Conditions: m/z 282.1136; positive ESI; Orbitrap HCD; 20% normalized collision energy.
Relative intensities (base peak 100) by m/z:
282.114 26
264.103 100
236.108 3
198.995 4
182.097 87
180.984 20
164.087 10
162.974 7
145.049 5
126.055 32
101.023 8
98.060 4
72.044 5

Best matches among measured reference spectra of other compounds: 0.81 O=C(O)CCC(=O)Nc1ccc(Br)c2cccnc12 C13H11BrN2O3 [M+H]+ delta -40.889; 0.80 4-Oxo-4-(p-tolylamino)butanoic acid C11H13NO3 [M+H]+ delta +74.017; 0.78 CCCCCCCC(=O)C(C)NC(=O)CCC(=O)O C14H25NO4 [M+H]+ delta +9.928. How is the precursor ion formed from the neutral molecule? [M+H]+. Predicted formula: C14H16FNO4. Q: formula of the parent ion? C14H17FNO4+. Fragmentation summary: 264.103 C14H15FNO3+, 182.097 C10H13FNO+, 164.087 C10H11FN+, 126.055 C6H8NO2+, 101.023 C4H5O3+. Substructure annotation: carboxylic acid; amide; benzene ring; morpholine; aryl fluoride. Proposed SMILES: O=C(O)CCC(=O)N1CCOC(c2ccc(F)cc2)C1.
